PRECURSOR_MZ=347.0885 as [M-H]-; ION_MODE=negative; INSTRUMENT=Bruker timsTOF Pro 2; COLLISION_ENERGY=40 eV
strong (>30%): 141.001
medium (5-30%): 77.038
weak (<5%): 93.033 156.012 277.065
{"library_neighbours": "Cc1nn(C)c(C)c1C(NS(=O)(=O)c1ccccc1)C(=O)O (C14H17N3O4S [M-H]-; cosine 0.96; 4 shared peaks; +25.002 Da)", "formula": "C14H18F2N2O4S", "groups": "amide, alcohol, sulfonamide, benzene ring, piperidine", "smiles": "O=C(CNS(=O)(=O)c1ccccc1)N1CCC(F)(F)C(CO)C1"}
